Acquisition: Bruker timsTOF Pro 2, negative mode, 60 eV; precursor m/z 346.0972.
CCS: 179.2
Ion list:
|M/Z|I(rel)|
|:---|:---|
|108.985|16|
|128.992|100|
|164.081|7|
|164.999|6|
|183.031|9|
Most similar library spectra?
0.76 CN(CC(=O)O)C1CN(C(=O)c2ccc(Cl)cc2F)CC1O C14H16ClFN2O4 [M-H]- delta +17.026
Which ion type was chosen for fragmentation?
[M+HCOO]-
Molecular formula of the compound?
C13H17ClFN3O2
Note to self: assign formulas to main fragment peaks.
183.031 C8H8ClN2O-, 128.992 C6H3ClF-, 108.985 C6H2Cl-
Calculate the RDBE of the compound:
6
Please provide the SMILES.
CC(NC(=O)NCc1ccc(Cl)cc1F)C(=O)N(C)C
State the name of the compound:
(2S)-2-({[(4-chloro-2-fluorophenyl)methyl]carbamoyl}amino)-N,N-dimethylpropanamide
